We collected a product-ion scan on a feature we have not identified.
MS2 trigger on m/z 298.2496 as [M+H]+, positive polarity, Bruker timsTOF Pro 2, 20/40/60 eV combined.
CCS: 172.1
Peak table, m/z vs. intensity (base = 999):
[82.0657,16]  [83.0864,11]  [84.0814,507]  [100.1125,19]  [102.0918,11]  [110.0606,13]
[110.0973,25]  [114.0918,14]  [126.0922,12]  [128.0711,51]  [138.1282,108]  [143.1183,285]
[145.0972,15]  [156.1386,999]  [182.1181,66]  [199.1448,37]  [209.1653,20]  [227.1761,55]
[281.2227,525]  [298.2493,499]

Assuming [M+H]+, what neutral mass results? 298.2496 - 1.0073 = 297.2423 Da.
Even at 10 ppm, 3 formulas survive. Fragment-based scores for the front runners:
C16H31N3O2 +2.3 ppm, 98%
C9H28FN9O +7.5 ppm, 2%
C11H29F2N7 -9.8 ppm, 1%
best_formula=C16H31N3O2 ppm_error=+2.3 rdbe=3
Subformula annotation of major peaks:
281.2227 C16H29N2O2+, loss of ammonia (H3N)
227.1761 C12H23N2O2+, loss of C4H9N
199.1448 C10H19N2O2+, loss of C6H13N
182.1181 C10H16NO2+, loss of C6H16N2
156.1386 C9H18NO+, loss of C7H14N2O
143.1183 C7H15N2O+, loss of C9H17NO
138.1282 C9H16N+, loss of C7H16N2O2
128.0711 C6H10NO2+, loss of C10H22N2
84.0814 C5H10N+, loss of C11H22N2O2; tetrahydropyridinium (piperidine type)
Bond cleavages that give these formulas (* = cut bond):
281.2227 *C(CC)(CC)CNC(=O)N1CCCC(OC2CCC2)C1
227.1761 *OC1CCCN(C(=O)NCC(*)(CC)CC)C1
199.1448 *NC(=O)N1CCCC(OC2CCC2)C1
182.1181 *C(=O)N1CCCC(OC2CCC2)C1
Structure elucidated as CCC(N)(CC)CNC(=O)N1CCCC(OC2CCC2)C1; its formula is C16H31N3O2.
